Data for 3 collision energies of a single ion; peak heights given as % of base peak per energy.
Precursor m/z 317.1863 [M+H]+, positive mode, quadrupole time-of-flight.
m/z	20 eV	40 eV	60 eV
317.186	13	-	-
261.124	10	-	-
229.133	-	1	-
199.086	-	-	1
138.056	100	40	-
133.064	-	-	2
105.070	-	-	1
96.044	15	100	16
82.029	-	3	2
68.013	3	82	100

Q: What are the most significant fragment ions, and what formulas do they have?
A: 261.124 C14H17N2O3+, 138.056 C7H8NO2+, 96.044 C5H6NO+
Q: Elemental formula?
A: C18H24N2O3
Q: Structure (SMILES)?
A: CCc1noc(C)c1C(=O)Nc1cc(C(C)(C)C)ccc1OC
Q: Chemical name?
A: N-(5-tert-butyl-2-methoxyphenyl)-3-ethyl-5-methyl-1,2-oxazole-4-carboxamide
